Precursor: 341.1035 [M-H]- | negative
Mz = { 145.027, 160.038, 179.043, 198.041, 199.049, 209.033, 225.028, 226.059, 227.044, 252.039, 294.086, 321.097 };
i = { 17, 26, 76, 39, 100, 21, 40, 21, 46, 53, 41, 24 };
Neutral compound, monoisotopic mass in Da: 342.1104. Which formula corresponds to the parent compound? C15H14F4N4O. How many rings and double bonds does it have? 9. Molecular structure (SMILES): n1(-c2ccc(C(F)(F)F)cc2)cc(NC(=O)C2CC(F)CN2)cn1. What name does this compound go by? (2R,4S)-4-fluoro-N-{1-[4-(trifluoromethyl)phenyl]-1H-pyrazol-4-yl}pyrrolidine-2-carboxamide. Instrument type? Bruker timsTOF Pro 2. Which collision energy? 40 eV. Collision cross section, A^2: 178.5.
